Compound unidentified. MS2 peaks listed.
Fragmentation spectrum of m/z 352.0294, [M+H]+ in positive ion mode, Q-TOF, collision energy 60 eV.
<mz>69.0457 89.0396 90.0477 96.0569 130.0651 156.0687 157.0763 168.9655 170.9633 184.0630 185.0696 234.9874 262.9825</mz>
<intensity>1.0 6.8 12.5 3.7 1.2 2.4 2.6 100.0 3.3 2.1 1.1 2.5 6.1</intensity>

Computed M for [M+H]+: 352.0294 - 1.0073 = 351.0221
Allowing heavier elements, C14H14BrN3O3 fits at +0.8 ppm (RDBE 9).
Major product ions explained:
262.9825 C11H8BrN2O+, loss of C3H7NO2
168.9655 C7H6Br+, loss of C7H9N3O3
96.0569 C4H6N3+, loss of C10H9BrO3
90.0477 C7H6+, loss of C7H9BrN3O3
89.0396 C7H5+, loss of C7H10BrN3O3
Which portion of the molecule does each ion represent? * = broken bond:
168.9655 *Cc1ccc(Br)cc1
96.0569 *Cn1cc(N*)cn1
90.0477 *Cc1ccc(*)cc1
89.0396 *Cc1ccc(*)cc1
The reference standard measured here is methyl 2-{4-[2-(4-bromophenyl)acetamido]-1H-pyrazol-1-yl}acetate, C14H14BrN3O3, COC(=O)Cn1cc(NC(=O)Cc2ccc(Br)cc2)cn1.
